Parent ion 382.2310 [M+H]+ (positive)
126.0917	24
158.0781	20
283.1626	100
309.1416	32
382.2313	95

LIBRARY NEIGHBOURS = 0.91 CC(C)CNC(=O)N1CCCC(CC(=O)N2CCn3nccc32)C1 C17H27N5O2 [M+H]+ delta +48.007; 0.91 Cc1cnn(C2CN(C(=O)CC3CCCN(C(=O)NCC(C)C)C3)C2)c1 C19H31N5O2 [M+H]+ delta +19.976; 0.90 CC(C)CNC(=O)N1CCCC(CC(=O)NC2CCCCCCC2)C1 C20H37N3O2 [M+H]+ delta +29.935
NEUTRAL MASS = 381.2228
FORMULA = C20H29F2N3O2
PRECURSOR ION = C20H30F2N3O2+
FRAGMENTS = 309.1416 C16H19F2N2O2+, 283.1626 C15H21F2N2O+, 126.0917 C7H12NO+
NAME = 3-({[(2,6-difluorophenyl)methyl](methyl)carbamoyl}methyl)-N-(2-methylpropyl)piperidine-1-carboxamide
SMILES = CC(C)CNC(=O)N1CCCC(CC(=O)N(C)Cc2c(F)cccc2F)C1
INSTRUMENT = Bruker timsTOF Pro 2
COLLISION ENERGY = 20 eV
CCS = 192.6
